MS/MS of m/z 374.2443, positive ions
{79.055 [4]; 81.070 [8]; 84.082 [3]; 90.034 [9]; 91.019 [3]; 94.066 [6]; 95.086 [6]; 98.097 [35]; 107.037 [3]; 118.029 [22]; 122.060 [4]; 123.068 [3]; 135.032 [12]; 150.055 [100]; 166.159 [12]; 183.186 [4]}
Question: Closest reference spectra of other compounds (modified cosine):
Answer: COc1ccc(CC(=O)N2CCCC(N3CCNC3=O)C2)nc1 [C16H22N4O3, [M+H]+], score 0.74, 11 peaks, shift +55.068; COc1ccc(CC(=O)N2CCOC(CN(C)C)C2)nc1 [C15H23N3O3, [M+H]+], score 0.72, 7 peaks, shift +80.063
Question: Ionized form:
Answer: [M+H]+
Question: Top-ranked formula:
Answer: C21H31N3O3
Question: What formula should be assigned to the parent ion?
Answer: C21H32N3O3+
Question: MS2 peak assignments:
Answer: 166.159 C11H20N+; 150.055 C8H8NO2+; 135.032 C7H5NO2+; 118.029 C7H4NO+; 98.097 C6H12N+
Question: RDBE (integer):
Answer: 8
Question: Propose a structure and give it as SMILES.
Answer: COc1ccc(CC(=O)N2CCC(C3CCCCCN3C(C)=O)CC2)nc1
Question: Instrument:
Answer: Bruker timsTOF Pro 2
Question: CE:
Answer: 60 eV
Question: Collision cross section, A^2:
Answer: 186.9
